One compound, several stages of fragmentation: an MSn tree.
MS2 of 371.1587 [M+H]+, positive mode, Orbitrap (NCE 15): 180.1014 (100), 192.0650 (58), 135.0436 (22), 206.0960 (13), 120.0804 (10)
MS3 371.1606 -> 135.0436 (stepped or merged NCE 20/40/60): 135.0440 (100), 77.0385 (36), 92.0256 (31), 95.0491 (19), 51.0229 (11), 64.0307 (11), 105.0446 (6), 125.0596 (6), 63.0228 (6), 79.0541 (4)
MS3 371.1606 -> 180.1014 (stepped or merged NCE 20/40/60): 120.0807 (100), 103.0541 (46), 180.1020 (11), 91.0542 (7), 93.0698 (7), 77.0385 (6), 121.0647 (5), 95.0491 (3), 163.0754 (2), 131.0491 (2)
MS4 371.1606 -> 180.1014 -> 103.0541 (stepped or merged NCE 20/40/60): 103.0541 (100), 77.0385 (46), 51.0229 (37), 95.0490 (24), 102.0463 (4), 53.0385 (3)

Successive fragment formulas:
C20H23N2O5+ -(C12H16N2O3)-> C8H7O2+
C20H23N2O5+ -(C10H9NO3)-> C10H14NO2+ -(C2H7NO2)-> C8H7+
Provide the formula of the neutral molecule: C20H22N2O5. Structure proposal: N(CC(=O)NC(Cc1ccccc1)C(=O)OC)C(=O)c1ccc(OC)cc1.
